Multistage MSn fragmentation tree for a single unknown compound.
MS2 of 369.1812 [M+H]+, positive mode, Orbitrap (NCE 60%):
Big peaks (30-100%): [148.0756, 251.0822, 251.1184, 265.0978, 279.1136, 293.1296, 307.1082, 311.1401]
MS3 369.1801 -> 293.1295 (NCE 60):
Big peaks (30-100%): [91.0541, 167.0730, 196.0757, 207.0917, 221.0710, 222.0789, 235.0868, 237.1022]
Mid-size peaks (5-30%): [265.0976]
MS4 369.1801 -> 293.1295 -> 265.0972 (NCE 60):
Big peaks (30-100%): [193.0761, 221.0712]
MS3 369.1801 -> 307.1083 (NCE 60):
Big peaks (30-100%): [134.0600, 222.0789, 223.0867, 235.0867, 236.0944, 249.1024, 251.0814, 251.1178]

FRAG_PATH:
C21H25N2O4+ -(C3H8O2)-> C18H17N2O2+ -(C2H4)-> C16H13N2O2+
C21H25N2O4+ -(C3H10O)-> C18H15N2O3+
{"formula": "C21H24N2O4", "smiles": "c1(OC)cc(-c2nn(C)cc2-c2ccc(OCC)cc2)cc(OC)c1OC", "name": "Tubulin inhibitor 1"}
